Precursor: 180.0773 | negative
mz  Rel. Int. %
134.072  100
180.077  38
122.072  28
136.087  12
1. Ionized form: [M-H]-
2. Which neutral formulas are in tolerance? C8H11N3O2 (-3.0 ppm)
3. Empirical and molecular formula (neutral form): C8H11N3O2
4. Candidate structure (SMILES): O=C(O)Cn1nnc2c1CCCC2
5. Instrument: Orbitrap ID-X
6. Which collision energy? NCE 30%
